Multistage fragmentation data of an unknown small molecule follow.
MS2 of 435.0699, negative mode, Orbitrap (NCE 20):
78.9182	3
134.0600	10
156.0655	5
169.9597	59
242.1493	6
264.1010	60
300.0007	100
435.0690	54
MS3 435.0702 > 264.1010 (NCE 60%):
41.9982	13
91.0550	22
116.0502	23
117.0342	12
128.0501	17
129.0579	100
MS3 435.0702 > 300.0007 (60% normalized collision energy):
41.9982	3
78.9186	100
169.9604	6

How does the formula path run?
C23H20BrN2O2- -(C6H6BrN)-> C17H14NO2-
C23H20BrN2O2- -(C8H9NO)-> C15H11BrNO-
Which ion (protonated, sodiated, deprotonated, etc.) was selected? [M-H]-. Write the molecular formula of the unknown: C23H21BrN2O2. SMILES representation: N(C(=O)c1ccc(C)cc1)C(Cc1ccccc1)C(=O)Nc1ccc(Br)cc1.
